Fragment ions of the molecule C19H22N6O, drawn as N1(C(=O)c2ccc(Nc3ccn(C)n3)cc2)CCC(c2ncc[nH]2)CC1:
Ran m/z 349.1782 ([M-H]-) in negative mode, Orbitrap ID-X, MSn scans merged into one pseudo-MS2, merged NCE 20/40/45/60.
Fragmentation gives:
- High, above 30% of base peak: 106.0538 121.0772 150.1036 349.1781
- Mid, 5-30%: 41.9982 91.0302 93.0458 133.0771 148.0881 156.0567 157.0645
- Low, below 5%: 66.0223 105.0459 119.0615 172.0878
